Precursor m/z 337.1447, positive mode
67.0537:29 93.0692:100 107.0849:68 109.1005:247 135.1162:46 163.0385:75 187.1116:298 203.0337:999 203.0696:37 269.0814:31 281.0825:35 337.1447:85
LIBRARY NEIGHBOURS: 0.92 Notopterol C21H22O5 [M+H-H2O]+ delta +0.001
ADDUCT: [M+H]+
FORMULA: C21H20O4
FRAGMENTS: 203.0337 C11H7O4+; 109.1005 C8H13+; 93.0692 C7H9+
NP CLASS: Shikimates and Phenylpropanoids; Coumarins
SMILES: C=C(C)C=CCC(C)=CCOc1c2ccoc2cc2oc(=O)ccc12
NAME: Anhydronotoptol
MAIN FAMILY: Apiaceae
INSTRUMENT: Orbitrap ID-X
COLLISION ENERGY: 20% (normalized)
